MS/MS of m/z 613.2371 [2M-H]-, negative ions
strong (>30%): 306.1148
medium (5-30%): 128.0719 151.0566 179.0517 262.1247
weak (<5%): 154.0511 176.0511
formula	C16H18FNO4
smiles	O=C(NC(CC1CC1)C(=O)O)C1COc2cc(F)ccc2C1
instrument	Bruker timsTOF Pro 2
collision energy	stepped 20/40/60 eV
ccs	244.1
